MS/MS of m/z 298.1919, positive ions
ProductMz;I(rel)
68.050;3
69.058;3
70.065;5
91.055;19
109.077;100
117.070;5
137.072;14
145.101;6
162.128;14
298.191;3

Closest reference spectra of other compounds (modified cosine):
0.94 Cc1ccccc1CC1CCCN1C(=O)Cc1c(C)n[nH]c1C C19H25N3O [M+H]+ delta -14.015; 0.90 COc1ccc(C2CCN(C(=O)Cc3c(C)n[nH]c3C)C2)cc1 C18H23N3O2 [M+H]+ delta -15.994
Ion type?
[M+H]+
Which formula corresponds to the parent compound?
C18H23N3O
Assign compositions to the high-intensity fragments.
162.128 C11H16N+; 145.101 C11H13+; 137.072 C7H9N2O+; 117.070 C9H9+; 109.077 C6H9N2+; 91.055 C7H7+; 70.065 C4H8N+; 69.058 C4H7N+
Which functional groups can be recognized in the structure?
amide; benzene ring; pyrrolidine; pyrazole
Which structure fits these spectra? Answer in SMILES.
c1(C)[nH]nc(C)c1CC(=O)N1CCCC1Cc1ccccc1
Which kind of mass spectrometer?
Bruker timsTOF Pro 2
Energy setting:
40 eV
Collision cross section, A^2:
175.5
